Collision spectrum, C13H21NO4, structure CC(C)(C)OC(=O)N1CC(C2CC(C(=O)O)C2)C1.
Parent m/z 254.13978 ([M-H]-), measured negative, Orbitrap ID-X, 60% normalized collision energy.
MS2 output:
154.08641 (100), 125.06004 (47), 71.01315 (23, C3H3O2-), 57.03397 (22, C3H5O-), 41.99798 (9, CNO-), 73.06523 (6, C4H9O-)
